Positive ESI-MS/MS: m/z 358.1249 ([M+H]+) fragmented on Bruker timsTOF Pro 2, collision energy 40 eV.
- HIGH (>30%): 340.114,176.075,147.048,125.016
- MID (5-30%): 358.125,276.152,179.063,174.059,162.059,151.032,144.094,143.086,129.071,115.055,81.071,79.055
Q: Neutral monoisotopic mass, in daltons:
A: 357.1165
Q: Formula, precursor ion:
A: C17H25ClNO3S+
Q: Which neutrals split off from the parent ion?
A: H2O (water) to 340.114
Q: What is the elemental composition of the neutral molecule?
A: C17H24ClNO3S
Q: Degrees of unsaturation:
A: 6
Q: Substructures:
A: sulfone; alcohol; tertiary amine; benzene ring; piperidine; aryl chloride
Q: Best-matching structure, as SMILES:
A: C1CS(=O)(=O)CCC1(O)CN1CCCCC1c1cccc(Cl)c1
